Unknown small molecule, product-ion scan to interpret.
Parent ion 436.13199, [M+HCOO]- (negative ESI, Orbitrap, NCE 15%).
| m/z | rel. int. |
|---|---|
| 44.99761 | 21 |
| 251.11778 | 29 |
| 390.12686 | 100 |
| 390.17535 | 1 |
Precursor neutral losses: CH2O2 (formic acid from the adduct) to 390.12686. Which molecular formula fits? C22H21N3O2S. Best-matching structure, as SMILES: O=C(NCc1cccs1)Nc1ccc2c(c1)N(C(=O)c1ccccc1)CCC2.
